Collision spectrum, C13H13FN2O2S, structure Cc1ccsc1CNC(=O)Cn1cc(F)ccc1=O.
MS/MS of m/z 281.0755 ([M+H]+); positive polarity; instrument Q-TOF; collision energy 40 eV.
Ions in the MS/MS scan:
- 77.040  2
- 78.046  4
- 98.041  25 "C5H5FN+"
- 111.027  100
- 126.035  18 "C6H5FNO+"
- 154.030  11 "C7H5FNO2+"
